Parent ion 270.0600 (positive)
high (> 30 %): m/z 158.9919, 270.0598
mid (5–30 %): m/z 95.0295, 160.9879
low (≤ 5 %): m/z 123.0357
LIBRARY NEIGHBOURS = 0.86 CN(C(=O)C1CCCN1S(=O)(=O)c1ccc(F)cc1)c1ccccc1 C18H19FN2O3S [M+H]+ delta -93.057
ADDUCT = [M+H-H2O]+
NEUTRAL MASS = 287.0628
FORMULA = C12H14FNO4S
PRECURSOR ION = C12H13FNO3S+
GROUPS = carboxylic acid, sulfonamide, benzene ring, aryl fluoride
SMILES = O=C(O)C1CCC(NS(=O)(=O)c2ccc(F)cc2)C1
INSTRUMENT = Bruker timsTOF Pro 2
COLLISION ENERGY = 20 eV
CCS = 154.0
